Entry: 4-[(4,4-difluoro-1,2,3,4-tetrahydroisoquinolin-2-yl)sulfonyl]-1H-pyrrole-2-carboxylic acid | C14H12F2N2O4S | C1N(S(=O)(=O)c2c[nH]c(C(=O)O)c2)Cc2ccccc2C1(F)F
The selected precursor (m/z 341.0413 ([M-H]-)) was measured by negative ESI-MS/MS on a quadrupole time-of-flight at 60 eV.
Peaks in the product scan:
**dominant (>30%)** 81.022 128.988
**intermediate (5-30%)** 64.019 65.027 66.035
CCS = 253.2
